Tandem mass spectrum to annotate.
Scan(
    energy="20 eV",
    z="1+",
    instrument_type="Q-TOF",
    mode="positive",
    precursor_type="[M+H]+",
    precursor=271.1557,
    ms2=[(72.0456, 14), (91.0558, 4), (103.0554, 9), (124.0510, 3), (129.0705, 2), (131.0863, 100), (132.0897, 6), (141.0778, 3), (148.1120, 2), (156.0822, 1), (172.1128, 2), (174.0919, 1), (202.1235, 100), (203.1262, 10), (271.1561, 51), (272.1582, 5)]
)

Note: [M+H]+ assumed; M = 271.1557 - 1.0073 = 270.1484 Da.
Searched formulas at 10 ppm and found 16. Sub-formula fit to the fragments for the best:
C15H18N4O +1.3 ppm, 92%
C12H19FN4O2 -2.9 ppm, 92%
C13H23N2O2P -4.8 ppm, 53%
C8H15FN10 +7.1 ppm, 87%
C9H20F2N4O3 -7.1 ppm, 55%
Equal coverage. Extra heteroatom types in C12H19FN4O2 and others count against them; C15H18N4O stands (+1.3 ppm, RDBE 9).
Fragment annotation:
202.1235 C13H16NO+, loss of C2H3N3
141.0778 C5H9N4O+, loss of C10H10
131.0863 C10H11+, loss of C5H8N4O
103.0554 C8H7+, loss of C7H12N4O
91.0558 C7H7+, loss of C8H12N4O
72.0456 C3H6NO+, loss of C12H13N3
Candidate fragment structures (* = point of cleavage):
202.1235 *CCC(=O)NCC1(c2ccccc2)CC1
141.0778 *NC(=O)CCn1ccnn1
131.0863 *CC1(c2ccccc2)CC1
Best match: C1CC1(CNC(=O)CCn1ccnn1)c1ccccc1 [C15H18N4O]
